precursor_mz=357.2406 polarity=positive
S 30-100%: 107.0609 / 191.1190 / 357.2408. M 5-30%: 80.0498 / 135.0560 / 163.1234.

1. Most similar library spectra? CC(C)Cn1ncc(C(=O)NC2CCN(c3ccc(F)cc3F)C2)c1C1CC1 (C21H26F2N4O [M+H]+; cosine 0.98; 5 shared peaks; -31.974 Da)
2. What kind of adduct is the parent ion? [M+H]+
3. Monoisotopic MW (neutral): 356.2325
4. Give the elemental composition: C19H28N6O
5. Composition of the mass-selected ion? C19H29N6O+
6. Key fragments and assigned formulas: 191.1190 C11H15N2O+, 163.1234 C10H15N2+, 135.0560 C7H7N2O+, 107.0609 C6H7N2+, 80.0498 C5H6N+
7. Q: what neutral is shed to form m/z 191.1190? C8H14N4
8. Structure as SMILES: CC(C)Cn1ncc(C(=O)NC2CCN(c3cnn(C)c3)C2)c1C1CC1
9. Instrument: Bruker timsTOF Pro 2
10. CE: 20/40/60 eV combined
11. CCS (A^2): 195.4
